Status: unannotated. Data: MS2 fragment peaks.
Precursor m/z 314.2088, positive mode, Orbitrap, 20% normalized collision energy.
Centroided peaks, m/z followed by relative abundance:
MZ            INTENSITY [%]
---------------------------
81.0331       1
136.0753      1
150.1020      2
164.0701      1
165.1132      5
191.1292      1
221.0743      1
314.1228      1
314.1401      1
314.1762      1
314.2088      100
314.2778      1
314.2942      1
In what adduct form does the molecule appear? [M+H]+. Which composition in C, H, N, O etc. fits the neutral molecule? C16H23N7. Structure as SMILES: CCc1cnc(N2CCN(c3ccc(N(C)C)nn3)CC2)nc1. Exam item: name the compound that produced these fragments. 6-[4-(5-Ethylpyrimidin-2-yl)piperazin-1-yl]-N,N-dimethylpyridazin-3-amine.
